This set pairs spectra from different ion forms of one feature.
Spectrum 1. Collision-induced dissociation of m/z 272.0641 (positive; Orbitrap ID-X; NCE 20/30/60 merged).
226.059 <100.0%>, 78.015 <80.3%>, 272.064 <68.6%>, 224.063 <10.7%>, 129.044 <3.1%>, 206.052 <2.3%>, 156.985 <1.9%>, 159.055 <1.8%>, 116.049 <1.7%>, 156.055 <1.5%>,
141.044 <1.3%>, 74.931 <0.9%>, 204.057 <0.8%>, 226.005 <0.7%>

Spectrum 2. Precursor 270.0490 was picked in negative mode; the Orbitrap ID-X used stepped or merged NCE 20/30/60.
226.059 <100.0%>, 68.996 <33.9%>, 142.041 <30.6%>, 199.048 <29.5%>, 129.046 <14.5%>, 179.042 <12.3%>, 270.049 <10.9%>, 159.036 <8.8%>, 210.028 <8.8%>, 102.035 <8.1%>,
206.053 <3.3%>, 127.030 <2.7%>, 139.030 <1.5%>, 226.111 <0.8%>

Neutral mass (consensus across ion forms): 271.0568 from 272.0641 as [M+H]+; 271.0563 from 270.0490 as [M-H]-
Q: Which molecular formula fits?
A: C11H8F3N3O2
Q: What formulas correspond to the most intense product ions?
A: from the [M+H]+ precursor, 226.059 C10H7F3N3+, 224.063 C10H8F2N3O+, 129.044 C8H5N2+
Q: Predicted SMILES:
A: O=C(O)CNc1nc(C(F)(F)F)nc2ccccc12
